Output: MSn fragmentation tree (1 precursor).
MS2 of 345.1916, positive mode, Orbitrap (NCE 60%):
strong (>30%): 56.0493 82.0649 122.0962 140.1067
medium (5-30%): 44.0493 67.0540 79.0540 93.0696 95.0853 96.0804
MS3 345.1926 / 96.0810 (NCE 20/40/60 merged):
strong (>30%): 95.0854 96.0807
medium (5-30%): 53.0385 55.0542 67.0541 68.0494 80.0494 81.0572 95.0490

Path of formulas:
C18H25N4O3+, minus C12H15N3O3 gives C6H10N+
Ionized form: [M+H]+. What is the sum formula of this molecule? C18H24N4O3. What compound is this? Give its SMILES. CC1(c2cccc(NC(=O)CCC3CCNCC3)c2)NC(=O)NC1=O.
